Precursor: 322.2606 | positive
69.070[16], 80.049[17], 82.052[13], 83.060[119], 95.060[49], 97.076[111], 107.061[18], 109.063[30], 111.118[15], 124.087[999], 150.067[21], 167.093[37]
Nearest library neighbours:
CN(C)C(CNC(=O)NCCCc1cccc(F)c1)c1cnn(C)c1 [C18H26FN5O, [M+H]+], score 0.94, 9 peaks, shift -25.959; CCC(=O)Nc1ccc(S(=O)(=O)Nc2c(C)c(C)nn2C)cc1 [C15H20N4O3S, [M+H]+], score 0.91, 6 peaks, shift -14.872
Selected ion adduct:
[M+H]+
Formulas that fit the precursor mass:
C17H31N5O (+1.4 ppm), C14H32FN5O2 (-2.1 ppm), C15H36N3O2P (-3.7 ppm), C16H35NO5 (+5.6 ppm), C14H35N5OS (-9.1 ppm); 7 CHNOPSFCl formulas within 10 ppm
Determine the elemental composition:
C17H31N5O
Note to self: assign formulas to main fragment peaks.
167.093 C7H11N4O+, 124.087 C6H10N3+, 97.076 C5H9N2+, 95.060 C5H7N2+, 83.060 C4H7N2+
Functional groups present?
tertiary amine; urea; pyrazole
Compound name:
3-[2-(dimethylamino)-2-(1-methyl-1H-pyrazol-4-yl)ethyl]-1-(4,4-dimethylcyclohexyl)urea
In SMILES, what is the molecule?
CN(C)C(CNC(=O)NC1CCC(C)(C)CC1)c1cnn(C)c1
Which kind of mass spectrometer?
Bruker timsTOF Pro 2
Energy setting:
40 eV
Collision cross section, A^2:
190.4
